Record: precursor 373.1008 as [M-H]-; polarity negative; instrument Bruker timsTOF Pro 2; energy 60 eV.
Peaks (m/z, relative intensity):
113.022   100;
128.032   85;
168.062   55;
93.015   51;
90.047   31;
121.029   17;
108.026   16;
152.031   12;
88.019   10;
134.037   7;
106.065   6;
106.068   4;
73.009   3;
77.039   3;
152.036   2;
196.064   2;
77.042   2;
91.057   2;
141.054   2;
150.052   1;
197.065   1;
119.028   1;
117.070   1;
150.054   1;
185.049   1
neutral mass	374.1078
precursor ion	C19H15F2N2O4-
fragments	168.062 C9H8F2N-, 128.032 C6H4F2N-, 113.022 C6H3F2-
formula	C19H16F2N2O4
rdbe	12
groups	carboxylic acid, amide, lactam, benzene ring, aryl fluoride
smiles	C1(=O)C(C(=O)NCc2ccc(C(=O)O)cc2)CCN1c1cc(F)cc(F)c1
